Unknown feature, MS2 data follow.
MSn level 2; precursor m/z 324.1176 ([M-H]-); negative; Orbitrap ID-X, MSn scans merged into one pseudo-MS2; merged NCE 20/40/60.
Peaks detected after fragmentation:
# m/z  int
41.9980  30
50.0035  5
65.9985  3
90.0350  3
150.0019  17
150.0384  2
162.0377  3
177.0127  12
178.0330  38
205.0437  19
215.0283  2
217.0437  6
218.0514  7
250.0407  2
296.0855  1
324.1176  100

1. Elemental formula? C18H19N3OS
2. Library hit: 2-(4-toluidinomethyl)-5,6,7,8-tetrahydro[1]benzothieno[2,3-d]pyrimidin-4-ol
3. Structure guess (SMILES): Cc1ccc(NCc2nc3sc4c(c3c(=O)[nH]2)CCCC4)cc1
